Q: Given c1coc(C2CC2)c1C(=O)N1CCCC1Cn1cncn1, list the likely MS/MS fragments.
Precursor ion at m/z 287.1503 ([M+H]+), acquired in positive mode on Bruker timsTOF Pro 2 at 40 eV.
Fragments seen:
> 30 % at m/z 107.050 / 135.045 / 218.118 / 79.055 / 77.039.
